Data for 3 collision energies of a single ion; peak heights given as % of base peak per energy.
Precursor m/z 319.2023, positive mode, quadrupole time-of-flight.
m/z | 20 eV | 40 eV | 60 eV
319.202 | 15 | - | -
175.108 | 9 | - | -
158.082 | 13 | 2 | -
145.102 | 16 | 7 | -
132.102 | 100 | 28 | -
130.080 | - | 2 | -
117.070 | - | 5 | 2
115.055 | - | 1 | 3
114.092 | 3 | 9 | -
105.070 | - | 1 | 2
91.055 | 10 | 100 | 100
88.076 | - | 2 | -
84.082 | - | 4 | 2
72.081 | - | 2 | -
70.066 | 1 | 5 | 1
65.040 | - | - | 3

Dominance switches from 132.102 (C6H14NO2+) to 91.055 (C7H7+) across the collision energy range.
{"adduct": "[M+H]+", "formula": "C18H26N2O3", "smiles": "C=CCCC(NC(=O)N1CC(C)OC(CO)C1)c1ccccc1", "name": "2-(hydroxymethyl)-6-methyl-N-(1-phenylpent-4-en-1-yl)morpholine-4-carboxamide"}
